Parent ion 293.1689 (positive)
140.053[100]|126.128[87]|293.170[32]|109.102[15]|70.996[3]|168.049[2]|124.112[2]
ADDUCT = [M+H]+
CANDIDATE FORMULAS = C13H25FN2O2S (-1.6 ppm), C16H24N2OS (+2.4 ppm), C13H22F6 (-3.2 ppm), C14H26FO3P (+4.3 ppm), C18H25ClO (+7.6 ppm); 19 CHNOPSFCl formulas within 10 ppm
FORMULA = C16H24N2OS
FRAGMENTS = 140.053 C7H10NS+; 126.128 C8H16N+; 109.102 C8H13+
SMILES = CC(C)c1nc(CC(=O)N2CC3CCCC(C3)C2)cs1
INSTRUMENT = Bruker timsTOF Pro 2
COLLISION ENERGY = 40 eV
CCS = 172.5
